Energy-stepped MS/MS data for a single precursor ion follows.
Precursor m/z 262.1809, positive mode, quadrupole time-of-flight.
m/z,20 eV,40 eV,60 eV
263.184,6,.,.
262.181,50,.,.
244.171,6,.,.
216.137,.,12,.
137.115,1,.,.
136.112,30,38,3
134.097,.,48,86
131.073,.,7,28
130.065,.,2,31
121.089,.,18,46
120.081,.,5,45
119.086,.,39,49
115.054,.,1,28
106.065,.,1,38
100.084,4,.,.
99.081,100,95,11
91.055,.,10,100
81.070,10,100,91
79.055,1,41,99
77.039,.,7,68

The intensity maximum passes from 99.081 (C6H11O+) at low energy to 91.055 (C7H7+) at high energy.
1. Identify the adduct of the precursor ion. [M+H]+
2. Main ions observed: 216.137 C14H18NO+, 136.112 C9H14N+, 134.097 C9H12N+, 131.073 C9H9N+, 130.065 C9H8N+, 121.089 C8H11N+, 120.081 C8H10N+, 119.086 C9H11+
3. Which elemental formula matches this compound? C16H23NO2
4. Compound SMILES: Cc1cc(C)c(NC(=O)C2CC(C)CCO2)c(C)c1
